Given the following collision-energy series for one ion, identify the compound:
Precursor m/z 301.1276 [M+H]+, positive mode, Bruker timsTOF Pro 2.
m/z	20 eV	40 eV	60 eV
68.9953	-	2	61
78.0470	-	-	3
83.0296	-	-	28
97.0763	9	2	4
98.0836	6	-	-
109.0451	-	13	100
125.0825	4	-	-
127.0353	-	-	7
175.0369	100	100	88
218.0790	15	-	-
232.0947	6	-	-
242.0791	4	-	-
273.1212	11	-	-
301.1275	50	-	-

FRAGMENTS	218.0790 C10H11F3NO+; 175.0369 C8H6F3O+; 68.9953 CF3+
FORMULA	C13H15F3N4O
SMILES	CN(Cc1ccc(OC(F)(F)F)cc1)Cc1cn(C)nn1
